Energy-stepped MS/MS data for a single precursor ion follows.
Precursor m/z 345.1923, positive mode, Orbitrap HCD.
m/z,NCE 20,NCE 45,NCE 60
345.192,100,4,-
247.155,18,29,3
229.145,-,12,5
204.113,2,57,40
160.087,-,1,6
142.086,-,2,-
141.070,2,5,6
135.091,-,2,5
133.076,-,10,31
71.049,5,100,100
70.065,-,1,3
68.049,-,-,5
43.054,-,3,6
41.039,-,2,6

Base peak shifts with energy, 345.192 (C18H25N4O3+) first, then 71.049 (C4H7O+) at the top of the ramp.
{"adduct": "[M+H]+", "fragments": "247.155 C13H19N4O+; 229.145 C13H17N4+; 204.113 C11H14N3O+; 133.076 C8H9N2+; 71.049 C4H7O+", "formula": "C18H24N4O3", "smiles": "c1(C(=O)N2CCN(C(=O)C3CCCO3)CC2)cc(C)nc(C2CC2)n1"}
